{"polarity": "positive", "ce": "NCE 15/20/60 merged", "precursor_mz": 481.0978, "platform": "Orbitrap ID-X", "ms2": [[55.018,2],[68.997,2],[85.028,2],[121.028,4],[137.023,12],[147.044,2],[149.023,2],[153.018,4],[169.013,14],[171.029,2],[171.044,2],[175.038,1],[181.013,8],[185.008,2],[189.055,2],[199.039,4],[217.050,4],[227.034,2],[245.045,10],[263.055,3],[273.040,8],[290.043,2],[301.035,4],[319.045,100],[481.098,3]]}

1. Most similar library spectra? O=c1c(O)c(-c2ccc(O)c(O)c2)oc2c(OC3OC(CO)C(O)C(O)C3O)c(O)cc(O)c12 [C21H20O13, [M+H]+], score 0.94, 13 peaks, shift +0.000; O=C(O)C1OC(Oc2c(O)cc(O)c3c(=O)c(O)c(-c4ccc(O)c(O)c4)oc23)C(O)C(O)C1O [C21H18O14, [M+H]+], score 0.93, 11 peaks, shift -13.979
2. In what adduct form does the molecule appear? [M+H]+
3. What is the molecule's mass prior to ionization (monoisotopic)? 480.0904
4. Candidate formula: C21H20O13
5. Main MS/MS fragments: 319.045 C15H11O8+; 273.040 C14H9O6+; 181.013 C8H5O5+
6. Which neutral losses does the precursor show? C6H10O5 (an anhydrohexose) to 319.045
7. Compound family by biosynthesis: Shikimates and Phenylpropanoids > Flavonoids
8. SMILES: O=c1c(O)c(-c2ccc(O)c(O)c2)oc2cc(OC3OC(CO)C(O)C(O)C3O)c(O)c(O)c12
9. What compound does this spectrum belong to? Quercetagitrin
10. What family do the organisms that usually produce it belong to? Asteraceae
